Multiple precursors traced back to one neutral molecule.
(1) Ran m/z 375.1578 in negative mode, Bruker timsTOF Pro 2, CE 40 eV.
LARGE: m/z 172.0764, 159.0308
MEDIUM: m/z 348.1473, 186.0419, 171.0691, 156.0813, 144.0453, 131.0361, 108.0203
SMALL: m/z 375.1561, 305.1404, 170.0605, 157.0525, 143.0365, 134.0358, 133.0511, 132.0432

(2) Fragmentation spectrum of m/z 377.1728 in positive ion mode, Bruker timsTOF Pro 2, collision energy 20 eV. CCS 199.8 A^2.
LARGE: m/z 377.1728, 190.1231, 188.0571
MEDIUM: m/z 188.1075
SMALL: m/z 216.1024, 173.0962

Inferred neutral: 376.1651 from 375.1578 as [M-H]-, 376.1655 from 377.1728 as [M+H]+
FORMULA: C20H20N6O2
FRAGMENTS: from the [M-H]- precursor, 186.0419 C8H4N5O-, 172.0764 C11H10NO-, 156.0813 C11H10N-, 144.0453 C9H6NO-, 108.0203 C4H2N3O-
SMILES: C1N(C(=O)Nc2cnn(-c3ncccn3)c2)Cc2ccc(OC)cc2C12CC2
